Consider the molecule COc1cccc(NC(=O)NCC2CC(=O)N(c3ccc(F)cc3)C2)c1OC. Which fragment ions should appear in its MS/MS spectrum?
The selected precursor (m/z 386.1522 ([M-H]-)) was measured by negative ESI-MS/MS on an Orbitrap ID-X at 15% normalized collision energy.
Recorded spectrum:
41.998/36.7 CNO-;137.047/23.1 C7H7NO2-;152.071/100.0 C8H10NO2-;207.093/89.6;233.072/60.6;386.151/11.9 C20H21FN3O4-
